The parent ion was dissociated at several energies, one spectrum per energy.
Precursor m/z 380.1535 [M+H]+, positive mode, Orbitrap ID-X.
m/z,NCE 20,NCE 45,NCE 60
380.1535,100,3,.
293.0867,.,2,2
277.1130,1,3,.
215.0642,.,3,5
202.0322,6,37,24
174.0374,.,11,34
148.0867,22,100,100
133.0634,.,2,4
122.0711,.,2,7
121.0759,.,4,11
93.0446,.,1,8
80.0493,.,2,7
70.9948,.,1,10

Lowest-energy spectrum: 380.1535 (C20H22N5OS+) on top. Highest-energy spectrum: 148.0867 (C8H10N3+) on top.
Q: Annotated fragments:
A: 202.0322 C11H8NOS+, 174.0374 C10H8NS+, 148.0867 C8H10N3+, 121.0759 C7H9N2+
Q: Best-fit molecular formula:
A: C20H21N5OS
Q: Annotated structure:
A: Cc1ccc(N2CC(N(C)C(=O)c3sc(-c4ccccc4)nc3C)C2)nn1
